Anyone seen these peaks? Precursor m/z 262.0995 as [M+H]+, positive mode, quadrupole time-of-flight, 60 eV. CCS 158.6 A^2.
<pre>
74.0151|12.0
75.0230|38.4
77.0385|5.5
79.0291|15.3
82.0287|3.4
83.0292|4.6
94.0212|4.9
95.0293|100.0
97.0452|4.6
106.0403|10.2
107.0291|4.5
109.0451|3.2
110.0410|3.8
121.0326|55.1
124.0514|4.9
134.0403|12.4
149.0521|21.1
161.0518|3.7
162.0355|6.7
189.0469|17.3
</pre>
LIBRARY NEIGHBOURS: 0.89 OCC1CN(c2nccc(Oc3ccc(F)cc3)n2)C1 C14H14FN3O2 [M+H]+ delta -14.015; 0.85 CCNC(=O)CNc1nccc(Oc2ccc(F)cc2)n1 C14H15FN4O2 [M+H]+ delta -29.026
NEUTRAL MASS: 261.0914
FORMULA: C13H12FN3O2
GROUPS: alcohol; benzene ring; pyrimidine; aryl fluoride
SMILES: OC1CN(c2nccc(Oc3ccc(F)cc3)n2)C1
